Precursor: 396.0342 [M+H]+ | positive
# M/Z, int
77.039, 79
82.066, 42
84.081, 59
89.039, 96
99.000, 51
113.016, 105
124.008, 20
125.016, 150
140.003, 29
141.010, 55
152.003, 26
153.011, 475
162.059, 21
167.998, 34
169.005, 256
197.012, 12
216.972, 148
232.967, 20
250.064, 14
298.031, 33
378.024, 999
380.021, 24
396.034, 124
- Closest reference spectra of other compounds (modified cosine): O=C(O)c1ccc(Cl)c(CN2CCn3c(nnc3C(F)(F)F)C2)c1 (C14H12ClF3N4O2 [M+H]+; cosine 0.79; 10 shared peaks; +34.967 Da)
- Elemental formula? C14H18ClNO6S2
- Annotated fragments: 378.024 C14H17ClNO5S2+, 169.005 C8H6ClO2+, 153.011 C8H6ClO+
- Translate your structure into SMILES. Cc1c(Cl)cc(S(=O)(=O)N2CCC(CS(C)(=O)=O)C2)cc1C(=O)O
- Which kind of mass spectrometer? Bruker timsTOF Pro 2
- Energy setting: stepped 20/40/60 eV
- CCS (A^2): 182.7
